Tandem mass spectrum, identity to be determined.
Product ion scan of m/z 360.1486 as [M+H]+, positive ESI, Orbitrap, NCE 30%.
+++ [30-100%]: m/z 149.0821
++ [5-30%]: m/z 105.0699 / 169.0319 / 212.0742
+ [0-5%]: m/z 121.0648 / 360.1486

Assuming [M+H]+, what neutral mass results? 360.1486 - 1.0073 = 359.1413 Da.
formula_candidates=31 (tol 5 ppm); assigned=C17H21N5O2S; error=-0.8 ppm; rdbe=10
Working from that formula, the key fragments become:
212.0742 C10H14NO2S+, loss of C7H8N4
169.0319 C8H9O2S+, loss of C9H13N5
149.0821 C7H9N4+, loss of C10H13NO2S
105.0699 C8H9+, loss of C9H13N5O2S
Bond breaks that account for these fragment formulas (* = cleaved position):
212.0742 *C(C)c1cccc(S(=O)(=O)N(C)C)c1
169.0319 *C(C)c1cccc(S(*)(=O)=O)c1
149.0821 *Nc1nccn2nc(C)cc12
105.0699 *c1cccc(C(*)C)c1
Conclusion: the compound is O=S(=O)(c1cccc(C(C)Nc2nccn3nc(C)cc23)c1)N(C)C, formula C17H21N5O2S.
